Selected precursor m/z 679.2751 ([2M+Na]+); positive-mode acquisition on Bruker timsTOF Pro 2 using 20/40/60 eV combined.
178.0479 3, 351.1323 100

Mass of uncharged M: 328.1423. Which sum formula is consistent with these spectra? C18H20N2O4. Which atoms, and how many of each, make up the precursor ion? C36H40N4NaO8+. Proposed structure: CC(C)c1cc(C(=O)N2C(C(=O)O)CCC2c2ccccc2)no1.
